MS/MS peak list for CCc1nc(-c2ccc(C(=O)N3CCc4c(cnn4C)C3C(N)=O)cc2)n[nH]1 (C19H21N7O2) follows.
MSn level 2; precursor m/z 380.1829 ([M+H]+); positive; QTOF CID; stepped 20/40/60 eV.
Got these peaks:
- > 30 %: 172.087 [C10H10N3+] / 200.082 [C11H10N3O+] / 335.162 [C18H19N6O+]
- 5–30 %: 117.045 [C7H5N2+]
- ≤ 5 %: 90.033 [C6H4N+] / 229.107 [C12H13N4O+] / 363.154 [C19H19N6O2+] / 380.182 [C19H22N7O2+]
CCS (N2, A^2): 204.2
